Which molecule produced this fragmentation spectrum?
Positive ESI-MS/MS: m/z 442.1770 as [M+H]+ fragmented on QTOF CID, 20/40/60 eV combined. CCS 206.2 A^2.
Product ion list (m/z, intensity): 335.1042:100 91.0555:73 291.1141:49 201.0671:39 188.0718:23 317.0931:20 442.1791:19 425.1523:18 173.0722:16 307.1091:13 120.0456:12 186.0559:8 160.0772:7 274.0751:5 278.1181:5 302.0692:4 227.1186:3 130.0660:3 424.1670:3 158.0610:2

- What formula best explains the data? C26H23N3O4
- Proposed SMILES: COc1cccc(NC(=O)C23CCC(=O)N2c2ccccc2C(=O)N3Cc2ccccc2)c1
